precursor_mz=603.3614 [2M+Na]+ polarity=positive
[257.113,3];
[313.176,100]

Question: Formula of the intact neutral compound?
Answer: C14H22N6O
Question: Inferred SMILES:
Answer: CCc1c(C(=O)NC(C)c2nc[nH]n2)cnn1C(C)(C)C
Question: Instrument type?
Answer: Bruker timsTOF Pro 2
Question: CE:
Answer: 20 eV
Question: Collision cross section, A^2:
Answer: 248.8
